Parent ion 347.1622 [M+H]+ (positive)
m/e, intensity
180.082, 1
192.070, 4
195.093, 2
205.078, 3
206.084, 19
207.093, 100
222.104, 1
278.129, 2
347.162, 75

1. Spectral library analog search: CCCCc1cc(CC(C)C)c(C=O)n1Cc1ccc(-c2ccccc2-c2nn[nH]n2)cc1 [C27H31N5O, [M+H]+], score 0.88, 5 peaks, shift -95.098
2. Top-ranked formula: C19H18N6O
3. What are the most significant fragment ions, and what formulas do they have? 207.093 C14H11N2+; 206.084 C14H10N2+; 205.078 C14H9N2+; 192.070 C13H8N2+
4. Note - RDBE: 14
5. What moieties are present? amide; benzene ring; imidazole
6. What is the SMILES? O=C(CCn1cncn1)NCc1ccc(-c2nc3ccccc3[nH]2)cc1
7. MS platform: Bruker timsTOF Pro 2
8. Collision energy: stepped 20/40/60 eV
9. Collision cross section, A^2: 176.4
